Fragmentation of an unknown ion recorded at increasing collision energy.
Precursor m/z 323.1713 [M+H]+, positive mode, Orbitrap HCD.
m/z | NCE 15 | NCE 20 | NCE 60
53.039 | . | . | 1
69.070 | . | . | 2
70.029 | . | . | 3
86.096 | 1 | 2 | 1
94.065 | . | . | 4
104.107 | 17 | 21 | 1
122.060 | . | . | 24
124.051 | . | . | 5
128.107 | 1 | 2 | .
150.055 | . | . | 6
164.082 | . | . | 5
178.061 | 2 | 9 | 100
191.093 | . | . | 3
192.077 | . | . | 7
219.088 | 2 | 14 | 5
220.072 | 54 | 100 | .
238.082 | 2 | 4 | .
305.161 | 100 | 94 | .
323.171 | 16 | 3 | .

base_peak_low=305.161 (C15H21N4O3+); base_peak_high=178.061 (C8H8N3O2+)
formula: C15H22N4O4
smiles: Cc1[nH]c2cc(=O)[nH]n2c(=O)c1CCC(=O)NC(CO)C(C)C
